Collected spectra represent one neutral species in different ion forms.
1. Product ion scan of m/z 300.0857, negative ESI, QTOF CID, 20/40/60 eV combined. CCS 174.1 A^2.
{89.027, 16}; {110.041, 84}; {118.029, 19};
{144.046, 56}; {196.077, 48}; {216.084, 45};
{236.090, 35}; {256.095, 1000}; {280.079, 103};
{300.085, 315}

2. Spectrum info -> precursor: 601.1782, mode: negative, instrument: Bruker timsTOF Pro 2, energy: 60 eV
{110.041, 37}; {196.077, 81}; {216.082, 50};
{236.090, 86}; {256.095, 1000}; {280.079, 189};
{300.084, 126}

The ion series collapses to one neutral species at 301.0930 from 300.0857 as [M-H]-, 301.0927 from 601.1782 as [2M-H]-.
Formula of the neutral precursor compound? C14H14F3NO3
Base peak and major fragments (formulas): from the [2M-H]- precursor, 280.079 C14H12F2NO3-, 256.095 C13H13F3NO-, 236.090 C13H12F2NO-, 196.077 C13H10NO-, 110.041 C6H5FN-
Substance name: 3-(4,4-difluorocyclohexaneamido)-4-fluorobenzoic acid
Compound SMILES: O=C(O)c1ccc(F)c(NC(=O)C2CCC(F)(F)CC2)c1
